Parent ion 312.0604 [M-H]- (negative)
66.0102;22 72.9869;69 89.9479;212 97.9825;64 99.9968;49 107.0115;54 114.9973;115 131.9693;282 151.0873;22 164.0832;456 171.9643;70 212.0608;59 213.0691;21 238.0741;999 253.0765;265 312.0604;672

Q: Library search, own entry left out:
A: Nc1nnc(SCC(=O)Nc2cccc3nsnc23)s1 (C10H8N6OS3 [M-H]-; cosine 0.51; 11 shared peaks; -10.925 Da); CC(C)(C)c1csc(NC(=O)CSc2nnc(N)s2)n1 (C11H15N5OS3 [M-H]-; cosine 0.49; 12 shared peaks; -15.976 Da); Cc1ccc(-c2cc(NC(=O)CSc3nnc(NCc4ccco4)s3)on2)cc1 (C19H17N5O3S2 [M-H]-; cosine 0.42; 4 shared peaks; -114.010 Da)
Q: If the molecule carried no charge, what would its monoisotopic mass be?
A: 313.0667
Q: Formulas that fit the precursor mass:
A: C13H10F3N3O3 (+0.8 ppm), C9H20N3O3PS2 (-2.2 ppm), C16H12FN3OS (-2.7 ppm), C11H15N5O2S2 (+3.1 ppm), C13H16ClN3O2S (+8.0 ppm); 63 CHNOPSFCl formulas within 10 ppm
Q: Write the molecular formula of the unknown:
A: C11H15N5O2S2
Q: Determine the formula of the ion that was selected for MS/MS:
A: C11H14N5O2S2-
Q: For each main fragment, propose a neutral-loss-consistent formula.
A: 171.9643 C4H2N3OS2-; 131.9693 C2H2N3S2-; 99.9968 C2H2N3S-; 97.9825 C2N3S-
Q: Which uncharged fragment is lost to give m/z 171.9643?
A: C7H12N2O
Q: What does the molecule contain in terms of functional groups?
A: amide, thioether
Q: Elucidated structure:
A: C(=O)(CSc1nnc(N)s1)Nc1cc(C(C)(C)C)no1
Q: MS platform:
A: Bruker timsTOF Pro 2
Q: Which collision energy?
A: 20/40/60 eV combined
Q: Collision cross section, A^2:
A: 177.0
